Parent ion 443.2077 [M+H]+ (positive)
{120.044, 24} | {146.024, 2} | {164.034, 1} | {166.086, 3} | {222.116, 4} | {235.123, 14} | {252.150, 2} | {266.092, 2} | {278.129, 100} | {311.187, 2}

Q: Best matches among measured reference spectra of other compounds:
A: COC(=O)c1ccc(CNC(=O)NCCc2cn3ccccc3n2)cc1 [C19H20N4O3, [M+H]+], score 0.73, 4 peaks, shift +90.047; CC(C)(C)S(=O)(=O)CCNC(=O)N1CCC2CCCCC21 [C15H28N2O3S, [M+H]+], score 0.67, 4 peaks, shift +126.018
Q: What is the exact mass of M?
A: 442.2005
Q: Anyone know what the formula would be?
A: C26H26N4O3
Q: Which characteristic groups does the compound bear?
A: ester, urea, benzene ring, pyridine, indole
Q: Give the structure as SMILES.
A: CCOC(=O)c1ccccc1NC(=O)NCC(c1cccnc1)c1cn(C)c2ccccc12
Q: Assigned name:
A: ETHYL 2-({[2-(1-METHYL-1H-INDOL-3-YL)-2-(PYRIDIN-3-YL)ETHYL]CARBAMOYL}AMINO)BENZOATE
Q: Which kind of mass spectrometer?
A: Orbitrap ID-X
Q: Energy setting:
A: NCE 30%
